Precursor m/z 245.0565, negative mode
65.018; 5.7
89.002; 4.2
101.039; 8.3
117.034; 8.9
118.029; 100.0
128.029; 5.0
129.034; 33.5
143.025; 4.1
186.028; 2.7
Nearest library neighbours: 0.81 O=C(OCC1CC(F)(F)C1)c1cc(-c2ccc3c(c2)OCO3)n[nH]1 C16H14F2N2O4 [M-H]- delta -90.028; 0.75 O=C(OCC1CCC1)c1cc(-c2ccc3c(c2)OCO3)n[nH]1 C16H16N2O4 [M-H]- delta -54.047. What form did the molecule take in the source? [M-H]-. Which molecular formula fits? C12H10N2O4. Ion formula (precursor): C12H9N2O4-. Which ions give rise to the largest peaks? 143.025 C8H3N2O-; 89.002 C6HO-. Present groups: ester, methoxy, benzene ring, pyrazole. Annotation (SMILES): COC(=O)c1cc(-c2ccc3c(c2)OCO3)[nH]n1. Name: methyl 5-(1,3-dioxaindan-5-yl)-1H-pyrazole-3-carboxylate. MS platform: Bruker timsTOF Pro 2. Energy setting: 60 eV.
